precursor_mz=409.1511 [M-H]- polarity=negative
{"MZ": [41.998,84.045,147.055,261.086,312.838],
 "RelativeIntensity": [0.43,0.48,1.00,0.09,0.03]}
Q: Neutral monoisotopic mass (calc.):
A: 410.1590
Q: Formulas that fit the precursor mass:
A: C13H23F5N4O5 (-1.2 ppm), C21H22N4O5 (-1.6 ppm), C21H28ClFN2OS (-2.7 ppm), C16H30F4O3S2 (+2.7 ppm), C19H21F3N4O3 (+4.4 ppm); 77 CHNOPSFCl formulas within 5 ppm
Q: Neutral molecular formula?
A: C21H22N4O5
Q: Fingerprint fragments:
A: 41.998 = cyanate
Q: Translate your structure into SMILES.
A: O=C(CCCNC(=O)N1CC(=O)Nc2ccccc21)NCc1ccc2c(c1)OCO2
Q: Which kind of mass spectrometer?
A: Orbitrap ID-X
Q: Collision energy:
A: NCE 20
